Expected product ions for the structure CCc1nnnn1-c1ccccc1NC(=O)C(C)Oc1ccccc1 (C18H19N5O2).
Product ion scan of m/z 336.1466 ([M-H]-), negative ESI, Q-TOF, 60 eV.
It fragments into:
strong (>30%): 93.035 [C6H5O-] 130.053
medium (5-30%): 131.049 [C9H7O-] 132.032 132.058 144.056 [C8H6N3-] 145.077 159.081
CCS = 179.3
